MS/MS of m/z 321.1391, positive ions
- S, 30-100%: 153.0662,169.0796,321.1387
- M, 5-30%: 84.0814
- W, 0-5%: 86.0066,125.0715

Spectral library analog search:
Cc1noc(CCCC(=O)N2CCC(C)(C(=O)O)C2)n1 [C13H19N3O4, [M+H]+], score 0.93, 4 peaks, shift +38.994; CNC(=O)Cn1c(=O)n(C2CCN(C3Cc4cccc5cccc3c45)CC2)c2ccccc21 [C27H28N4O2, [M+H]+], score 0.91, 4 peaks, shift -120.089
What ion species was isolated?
[M+H]+
Which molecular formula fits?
C15H20N4O2S
Product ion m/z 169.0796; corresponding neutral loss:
C7H8N2O2
Identify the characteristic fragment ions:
84.0814 = tetrahydropyridinium (piperidine type)
Substructures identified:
amide; piperidine; thiazole
Translate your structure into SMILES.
c1(CCCC(=O)N2CCCCC2c2nccs2)nc(C)no1
Instrument:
Bruker timsTOF Pro 2
Which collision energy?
20 eV
Collision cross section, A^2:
167.9
